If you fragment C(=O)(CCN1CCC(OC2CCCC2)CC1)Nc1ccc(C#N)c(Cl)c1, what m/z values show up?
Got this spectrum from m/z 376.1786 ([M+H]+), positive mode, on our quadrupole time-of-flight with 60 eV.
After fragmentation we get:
strong (>30%): 114.092 [C6H12NO+] 96.081 [C6H10N+]
medium (5-30%): 179.001 [C8H4ClN2O+] 165.022 [C8H6ClN2+] 151.006 [C7H4ClN2+] 123.995 [C6H3ClN+] 98.097 [C6H12N+]
weak (<5%): 182.154 [C11H20NO+] 179.037 [C9H8ClN2+] 153.022 [C7H6ClN2+] 144.068 [C9H8N2+] 138.092 [C8H12NO+] 135.994 [C7H3ClN+] 94.065 [C6H8N+] 84.080 [C5H10N+] 71.049 [C4H7O+] 70.065 [C4H8N+]
Ion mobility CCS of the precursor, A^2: 206.7
